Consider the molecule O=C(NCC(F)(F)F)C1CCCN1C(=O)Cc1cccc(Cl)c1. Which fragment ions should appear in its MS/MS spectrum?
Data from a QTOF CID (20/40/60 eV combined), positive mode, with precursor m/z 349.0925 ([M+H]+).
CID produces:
below 5%: 89.038 [C7H5+],349.094 [C15H17ClF3N2O2+]
5-30%: 250.063 [C13H13ClNO2+],197.090
above 30% of base peak: 70.065 [C4H8N+],222.069,125.016
CCS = 175.7
